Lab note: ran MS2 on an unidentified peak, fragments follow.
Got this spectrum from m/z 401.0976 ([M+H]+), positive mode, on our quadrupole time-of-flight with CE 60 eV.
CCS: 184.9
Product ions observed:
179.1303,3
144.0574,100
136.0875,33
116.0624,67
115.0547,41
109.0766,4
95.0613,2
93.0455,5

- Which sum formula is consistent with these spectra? C19H21BrN4O
- SMILES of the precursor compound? Cc1nccnc1N1CCN(C(=O)C2CC2c2ccc(Br)cc2)CC1
